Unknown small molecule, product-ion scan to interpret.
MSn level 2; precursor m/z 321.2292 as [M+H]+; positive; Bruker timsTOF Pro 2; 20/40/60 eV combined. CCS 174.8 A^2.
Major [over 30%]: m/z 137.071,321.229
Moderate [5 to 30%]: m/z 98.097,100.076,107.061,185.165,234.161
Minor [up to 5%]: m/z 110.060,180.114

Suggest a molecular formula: C17H28N4O2
Functional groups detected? tertiary amine, piperidine, morpholine, pyrazole
Inferred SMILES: C1CC(CN2CCOCC2)CN(Cc2n[nH]c3c2COCC3)C1
